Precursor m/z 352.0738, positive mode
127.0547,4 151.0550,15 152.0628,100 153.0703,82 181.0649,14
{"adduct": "[M+H]+", "candidate_formulas": "C20H14ClNO3 (+0.9 ppm), C14H9N9OS (+4.1 ppm), C12H11FN7O3P (+5.8 ppm), C13H19ClNO6P (+7.6 ppm), C9H20Cl2FN5O2S (-9.6 ppm); 113 CHNOPSFCl formulas within 10 ppm", "formula": "C20H14ClNO3", "fragments": "181.0649 C13H9O+, 153.0703 C12H9+, 152.0628 C12H8+, 151.0550 C12H7+", "smiles": "O=C(O)c1cc(NC(=O)c2ccccc2-c2ccccc2)ccc1Cl", "instrument": "Bruker timsTOF Pro 2", "collision_energy": "60 eV", "ccs": "181.4"}
